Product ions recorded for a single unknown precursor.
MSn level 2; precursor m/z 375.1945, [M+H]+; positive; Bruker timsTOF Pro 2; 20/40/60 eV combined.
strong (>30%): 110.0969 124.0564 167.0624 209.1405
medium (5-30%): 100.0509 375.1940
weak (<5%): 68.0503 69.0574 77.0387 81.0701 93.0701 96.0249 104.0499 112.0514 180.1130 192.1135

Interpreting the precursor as [M+H]+ gives M = 375.1945 - 1.0073, i.e. 374.1872 Da.
Got 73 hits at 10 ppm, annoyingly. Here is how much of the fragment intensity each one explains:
C18H23FN6O2 +1.5 ppm, 100%
C15H24F2N6O3 -1.5 ppm, 100%
C13H24ClFN10 +3.8 ppm, 100%
Candidates C18H23FN6O2 and C15H24F2N6O3 share identical fragment coverage; final call C18H23FN6O2 (+1.5 ppm, RDBE 10).
Assign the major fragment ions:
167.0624 C8H8FN2O+, loss of C10H16N4O
124.0564 C7H7FN+, loss of C11H17N5O2
110.0969 C7H12N+, loss of C11H12FN5O2
100.0509 C3H6N3O+, loss of C15H18FN3O
With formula C18H23FN6O2, the structure that explains the spectrum is Cn1c(C2C(C3CC3)CCN2C(=O)NCCc2ncccc2F)n[nH]c1=O.
